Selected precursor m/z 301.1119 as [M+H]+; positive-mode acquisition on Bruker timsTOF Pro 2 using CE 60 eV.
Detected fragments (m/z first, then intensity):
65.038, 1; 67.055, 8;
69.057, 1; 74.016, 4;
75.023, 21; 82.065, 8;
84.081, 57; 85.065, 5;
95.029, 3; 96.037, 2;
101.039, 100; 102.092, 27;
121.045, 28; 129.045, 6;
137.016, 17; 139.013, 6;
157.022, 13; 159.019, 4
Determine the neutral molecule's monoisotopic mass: 300.1041
Annotated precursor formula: C14H19ClFN2O2+
Interpreted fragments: 121.045 C8H6F+; 102.092 C5H12NO+; 101.039 C8H5+; 84.081 C5H10N+; 75.023 C6H3+
Determine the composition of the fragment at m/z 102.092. C5H12NO+
Determine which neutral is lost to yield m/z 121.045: C6H13ClN2O2
Based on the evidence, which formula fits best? C14H18ClFN2O2
Unsaturation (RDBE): 6
Annotated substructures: alcohol, urea, benzene ring, pyrrolidine, aryl fluoride, aryl chloride
Connectivity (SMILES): CC(NC(=O)N1CCCC1CO)c1c(F)cccc1Cl
